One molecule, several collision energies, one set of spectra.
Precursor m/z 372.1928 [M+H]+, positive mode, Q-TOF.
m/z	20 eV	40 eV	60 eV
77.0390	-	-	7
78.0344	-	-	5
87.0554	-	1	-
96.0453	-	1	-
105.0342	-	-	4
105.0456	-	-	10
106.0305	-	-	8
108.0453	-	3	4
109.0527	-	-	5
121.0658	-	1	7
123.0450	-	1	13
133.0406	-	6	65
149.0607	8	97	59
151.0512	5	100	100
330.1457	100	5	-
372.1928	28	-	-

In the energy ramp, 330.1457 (C17H20N3O4+) starts as the base peak and 151.0512 (C7H7N2O2+) ends as it.
- Best-fit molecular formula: C20H25N3O4
- Resolved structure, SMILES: CC(C)Oc1ccc(CNC(=O)N(C)Cc2ccc3c(c2)OCCO3)cn1
